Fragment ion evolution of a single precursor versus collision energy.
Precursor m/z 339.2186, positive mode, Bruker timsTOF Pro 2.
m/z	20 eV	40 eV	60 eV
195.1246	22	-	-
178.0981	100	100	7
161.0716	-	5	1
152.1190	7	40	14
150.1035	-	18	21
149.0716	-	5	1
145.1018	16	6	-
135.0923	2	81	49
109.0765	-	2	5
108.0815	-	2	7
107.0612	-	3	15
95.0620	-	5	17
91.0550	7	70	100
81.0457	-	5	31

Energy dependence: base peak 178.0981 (C9H12N3O+) at low CE -> 91.0550 (C7H7+) at high CE.
Adduct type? [M+H]+. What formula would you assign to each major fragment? 195.1246 C9H15N4O+, 178.0981 C9H12N3O+, 152.1190 C8H14N3+, 150.1035 C8H12N3+, 145.1018 C11H13+, 135.0923 C8H11N2+, 107.0612 C6H7N2+, 95.0620 C5H7N2+. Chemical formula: C20H26N4O. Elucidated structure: O=C(NC(c1ccccc1)C1CCC1)N1CCC(c2ccn[nH]2)CC1. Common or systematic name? N-[cyclobutyl(phenyl)methyl]-4-(1H-pyrazol-5-yl)piperidine-1-carboxamide.
